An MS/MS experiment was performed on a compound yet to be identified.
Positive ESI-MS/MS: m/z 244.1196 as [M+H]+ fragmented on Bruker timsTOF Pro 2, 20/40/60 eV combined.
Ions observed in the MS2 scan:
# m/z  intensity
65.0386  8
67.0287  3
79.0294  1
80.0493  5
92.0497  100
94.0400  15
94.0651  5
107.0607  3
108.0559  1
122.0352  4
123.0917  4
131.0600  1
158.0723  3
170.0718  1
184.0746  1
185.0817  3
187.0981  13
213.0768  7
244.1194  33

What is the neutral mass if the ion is [M+H]+? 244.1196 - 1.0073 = 243.1123 Da.
With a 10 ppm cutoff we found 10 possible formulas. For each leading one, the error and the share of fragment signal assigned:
C12H13N5O +1.3 ppm, 100%
C9H14FN5O2 -3.4 ppm, 97%
C10H18N3O2P -5.5 ppm, 85%
C11H18ClN3O -6.2 ppm, 83%
C11H17NO5 +6.8 ppm, 71%
Fragment-based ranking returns C12H13N5O; error = +1.3 ppm, RDBE = 9.
The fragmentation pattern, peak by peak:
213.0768 C11H9N4O+, loss of methylamine (CH5N)
187.0981 C10H11N4+, loss of C2H3NO
94.0400 C4H4N3+, loss of C8H10N2O
92.0497 C6H6N+, loss of C6H8N4O
80.0493 C5H6N+, loss of C7H8N4O
Substructure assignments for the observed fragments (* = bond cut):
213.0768 *c1nccnc1C(=O)N(*)Cc1cccnc1
94.0400 *c1nccnc1N
92.0497 *Cc1cccnc1
80.0493 *c1cccnc1
It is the C12H13N5O compound drawn as n1cccc(CN(C)C(=O)c2nccnc2N)c1.
